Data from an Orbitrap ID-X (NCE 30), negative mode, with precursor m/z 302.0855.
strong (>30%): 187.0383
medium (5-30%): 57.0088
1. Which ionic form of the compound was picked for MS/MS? [M-H]-
2. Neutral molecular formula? C16H17NO3S
3. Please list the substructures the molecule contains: amide; alcohol; benzene ring; thiophene
4. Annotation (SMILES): O=C(Cc1ccsc1)NCC(O)c1ccc2c(c1)CCO2
